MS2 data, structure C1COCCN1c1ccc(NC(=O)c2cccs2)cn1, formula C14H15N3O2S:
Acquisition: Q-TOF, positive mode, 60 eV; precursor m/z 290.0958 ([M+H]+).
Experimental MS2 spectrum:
peaks <- data.frame(productMz = c(82.9960, 93.0453, 107.0610, 110.9906, 119.0247, 134.0719, 160.0513, 162.0671),
  abundance = c(10, 9, 9, 100, 21, 11, 10, 18))
